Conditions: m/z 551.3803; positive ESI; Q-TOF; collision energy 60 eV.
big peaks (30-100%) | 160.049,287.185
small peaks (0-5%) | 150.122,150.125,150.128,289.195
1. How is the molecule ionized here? [2M+Na]+
2. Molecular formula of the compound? C14H24N4O
3. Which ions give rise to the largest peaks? 287.185 C14H24N4NaO+, 160.049 C6H7N3NaO+
4. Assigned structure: Cc1cc(NC(=O)N2CCCCC2C(C)C)nn1C
